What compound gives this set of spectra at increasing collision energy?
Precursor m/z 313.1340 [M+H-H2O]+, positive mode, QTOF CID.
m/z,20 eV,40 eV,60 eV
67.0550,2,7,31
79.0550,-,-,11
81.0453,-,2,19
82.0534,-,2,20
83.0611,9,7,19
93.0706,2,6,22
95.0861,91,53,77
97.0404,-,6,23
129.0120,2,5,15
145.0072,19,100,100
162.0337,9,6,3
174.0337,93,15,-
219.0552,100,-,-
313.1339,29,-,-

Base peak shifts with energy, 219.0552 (C6H11N4O3S+) first, then 145.0072 (C4H5N2O2S+) at the top of the ramp.
Chemical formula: C13H22N4O4S. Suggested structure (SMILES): Cn1cc(S(=O)(=O)NCC(=O)NCC2(O)CCCCC2)cn1.
